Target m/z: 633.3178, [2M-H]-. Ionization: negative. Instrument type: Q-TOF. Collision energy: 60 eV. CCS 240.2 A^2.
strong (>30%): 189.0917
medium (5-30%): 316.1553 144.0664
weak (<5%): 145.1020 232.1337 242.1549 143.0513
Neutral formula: C18H23NO4. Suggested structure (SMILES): C1COC(CC(=O)O)CN1C(=O)CC1CCCc2ccccc21.
